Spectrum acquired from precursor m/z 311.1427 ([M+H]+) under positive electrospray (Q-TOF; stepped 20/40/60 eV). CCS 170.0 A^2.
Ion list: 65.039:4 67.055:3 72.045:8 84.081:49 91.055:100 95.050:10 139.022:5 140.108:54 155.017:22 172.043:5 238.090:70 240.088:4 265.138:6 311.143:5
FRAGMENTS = 238.090 C12H16NO2S+, 140.108 C8H14NO+, 91.055 C7H7+
FORMULA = C15H22N2O3S
RDBE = 6
SMILES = CCNC(=O)C1(NS(=O)(=O)c2ccc(C)cc2)CCCC1
NAME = N-ethyl-1-(4-methylbenzenesulfonamido)cyclopentane-1-carboxamide
